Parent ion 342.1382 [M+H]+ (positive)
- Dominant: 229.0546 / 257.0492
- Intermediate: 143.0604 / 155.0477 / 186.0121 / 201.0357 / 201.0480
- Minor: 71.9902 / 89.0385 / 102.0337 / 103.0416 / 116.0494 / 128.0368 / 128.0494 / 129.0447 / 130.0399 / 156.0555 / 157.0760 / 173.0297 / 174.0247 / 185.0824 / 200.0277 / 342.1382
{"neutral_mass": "341.1310", "formula": "C17H19N5OS", "groups": "amide; thioether; benzene ring; indole; piperidine", "smiles": "Cn1c2ccccc2c2nnc(SCC(=O)N3CCCCC3)nc21", "instrument": "Orbitrap ID-X, MSn scans merged into one pseudo-MS2", "collision_energy": "stepped or merged NCE 15/20/40/60"}
